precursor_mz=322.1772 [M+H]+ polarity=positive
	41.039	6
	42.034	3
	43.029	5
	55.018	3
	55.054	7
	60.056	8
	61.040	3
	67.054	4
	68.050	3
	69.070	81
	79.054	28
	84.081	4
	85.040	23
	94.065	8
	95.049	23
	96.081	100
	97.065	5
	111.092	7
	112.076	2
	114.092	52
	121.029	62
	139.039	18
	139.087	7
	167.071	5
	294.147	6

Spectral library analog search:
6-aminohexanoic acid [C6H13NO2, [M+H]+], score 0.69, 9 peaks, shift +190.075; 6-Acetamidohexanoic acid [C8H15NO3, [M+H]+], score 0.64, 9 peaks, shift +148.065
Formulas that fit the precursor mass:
C14H28NO5P (-1.8 ppm), C16H23N3O4 (+3.3 ppm), C14H20FN7O (-4.4 ppm); 12 CHNOPSFCl formulas within 5 ppm
Give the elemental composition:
C16H23N3O4
What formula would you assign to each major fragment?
121.029 C7H5O2+, 96.081 C6H10N+, 69.070 C5H9+
Loss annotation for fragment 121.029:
C9H19N3O2
Double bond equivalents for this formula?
7
Which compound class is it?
Benzene and substituted derivatives / Benzoic acids and derivatives
Report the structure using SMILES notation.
CCOC(=O)c1ccc(OC(=O)CCCCCN=C(N)N)cc1
Name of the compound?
gabexate
MS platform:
Orbitrap ID-X
CE:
45% (normalized)
